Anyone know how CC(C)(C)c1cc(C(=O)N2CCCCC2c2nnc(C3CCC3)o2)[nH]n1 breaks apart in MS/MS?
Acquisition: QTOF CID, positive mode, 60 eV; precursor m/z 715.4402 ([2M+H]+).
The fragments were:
strong (>30%): 234.161 151.088
medium (5-30%): 84.082
weak (<5%): 358.225
